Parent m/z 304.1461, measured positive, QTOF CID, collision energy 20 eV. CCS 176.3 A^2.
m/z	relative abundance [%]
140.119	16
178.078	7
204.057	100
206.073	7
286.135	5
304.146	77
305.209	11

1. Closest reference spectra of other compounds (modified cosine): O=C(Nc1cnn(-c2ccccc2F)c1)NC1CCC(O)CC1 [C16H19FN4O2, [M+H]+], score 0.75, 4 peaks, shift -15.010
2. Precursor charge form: [M+H]+
3. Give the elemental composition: C16H18FN3O2
4. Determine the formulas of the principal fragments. 286.135 C16H17FN3O+, 206.073 C10H9FN3O+, 204.057 C10H7FN3O+, 178.078 C9H9FN3+
5. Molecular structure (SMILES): O=C(Nc1cnn(-c2ccccc2F)c1)C(C)(O)C1CCC1
6. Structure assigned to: 2-cyclobutyl-N-[1-(2-fluorophenyl)-1H-pyrazol-4-yl]-2-hydroxypropanamide
